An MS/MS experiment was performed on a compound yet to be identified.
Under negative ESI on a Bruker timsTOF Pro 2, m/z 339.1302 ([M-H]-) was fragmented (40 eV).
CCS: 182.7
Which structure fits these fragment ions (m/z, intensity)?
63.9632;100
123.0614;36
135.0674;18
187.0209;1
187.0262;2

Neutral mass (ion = [M-H]-): 339.1302 + 1.0073 = 340.1375 Da.
62 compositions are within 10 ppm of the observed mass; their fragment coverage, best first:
C15H21FN4O2S +1.6 ppm, 100%
C16H25N2O2PS +0.1 ppm, 99%
C12H22F2N4O3S -1.7 ppm, 99%
C13H26FN2O3PS -3.2 ppm, 99%
C14H25FO6S +5.6 ppm, 99%
No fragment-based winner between C15H21FN4O2S and C14H25FO6S; C15H21FN4O2S is assigned (+1.6 ppm, RDBE 7).
Major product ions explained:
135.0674 C6H7N4-, loss of C9H13FO2S
123.0614 C8H8F-, loss of C7H12N4O2S
63.9632 O2S-, loss of C15H20FN4
Fragment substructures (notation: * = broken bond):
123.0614 *Cc1ccc(C)c(F)c1
Formula C15H21FN4O2S - structure Cc1ccc(CS(=O)(=O)NCc2nnc(C(C)C)n2C)cc1F.
